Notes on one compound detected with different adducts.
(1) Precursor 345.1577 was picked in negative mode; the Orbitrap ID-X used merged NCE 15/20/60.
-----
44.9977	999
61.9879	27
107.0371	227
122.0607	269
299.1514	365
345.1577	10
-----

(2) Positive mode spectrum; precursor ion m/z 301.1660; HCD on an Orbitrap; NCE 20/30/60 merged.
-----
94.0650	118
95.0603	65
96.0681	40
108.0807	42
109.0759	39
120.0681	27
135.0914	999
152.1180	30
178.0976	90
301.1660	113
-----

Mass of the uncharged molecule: 300.1595 from 345.1577 as [M+HCOO]-, 300.1587 from 301.1660 as [M+H]+.
Formula: C16H20N4O2
Fragments: from the [M+H]+ precursor, 178.0976 C9H12N3O+; 135.0914 C8H11N2+; 108.0807 C7H10N+; 95.0603 C5H7N2+; 94.0650 C6H8N+
Smiles: COc1cccc(NC(=O)NC2CCCc3nn(C)cc32)c1
